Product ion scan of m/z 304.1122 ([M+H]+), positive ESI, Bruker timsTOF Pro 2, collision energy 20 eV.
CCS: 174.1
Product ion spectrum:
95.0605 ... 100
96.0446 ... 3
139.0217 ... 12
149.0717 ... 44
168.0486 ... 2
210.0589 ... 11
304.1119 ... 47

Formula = C15H17N3O2S
Smiles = CCc1ccsc1C(=O)NCCC(=O)Nc1ccncc1
